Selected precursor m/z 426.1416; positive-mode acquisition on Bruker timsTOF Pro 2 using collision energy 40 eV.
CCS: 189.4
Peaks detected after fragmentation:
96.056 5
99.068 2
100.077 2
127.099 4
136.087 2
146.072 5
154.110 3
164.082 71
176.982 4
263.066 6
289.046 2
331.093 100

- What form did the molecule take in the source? [M+H]+
- Neutral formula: C18H21F2N5O3S
- Predicted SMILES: O=C(CCCNc1ncccn1)N1CCN(S(=O)(=O)c2ccc(F)cc2F)CC1
